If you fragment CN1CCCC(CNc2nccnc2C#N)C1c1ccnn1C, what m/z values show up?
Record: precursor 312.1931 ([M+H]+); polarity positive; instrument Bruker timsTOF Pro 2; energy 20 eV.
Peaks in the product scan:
- peak 83.0616 6 = C4H7N2+
- peak 95.0614 3 = C5H7N2+
- peak 96.0819 4 = C6H10N+
- peak 97.0890 3 = C6H11N+
- peak 98.0976 5 = C6H12N+
- peak 110.0976 33 = C7H12N+
- peak 133.0514 8 = C6H5N4+
- peak 135.0925 10 = C8H11N2+
- peak 149.1083 15 = C9H13N2+
- peak 161.1082 11 = C10H13N2+
- peak 180.1503 70 = C10H18N3+
- peak 192.1504 100 = C11H18N3+
- peak 230.1409 13 = C12H16N5+
- peak 281.1518 98 = C15H17N6+
- peak 312.1941 53 = C16H22N7+
